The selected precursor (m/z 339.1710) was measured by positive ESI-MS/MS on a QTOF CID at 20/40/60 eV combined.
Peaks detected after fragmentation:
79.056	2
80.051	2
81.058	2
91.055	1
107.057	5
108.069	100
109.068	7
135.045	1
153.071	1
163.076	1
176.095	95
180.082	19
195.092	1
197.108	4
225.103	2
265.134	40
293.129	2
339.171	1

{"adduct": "[M+H]+", "neutral_mass": "338.1630", "precursor_ion": "C20H23N2O3+", "formula": "C20H22N2O3", "rdbe": "11", "groups": "ester; amide; aniline nitrogen; benzene ring", "smiles": "CCOC(=O)C(Nc1ccc(NC(=O)C2CC2)cc1)c1ccccc1"}
